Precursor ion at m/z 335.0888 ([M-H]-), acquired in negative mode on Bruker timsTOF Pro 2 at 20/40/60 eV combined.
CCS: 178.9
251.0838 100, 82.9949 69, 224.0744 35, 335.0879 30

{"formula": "C16H20N2O2S2", "fragments": "224.0744 C11H14NO2S-; 82.9949 C4H3S-", "smiles": "O=C(NCCC1CCCO1)NC(c1cccs1)c1cccs1"}
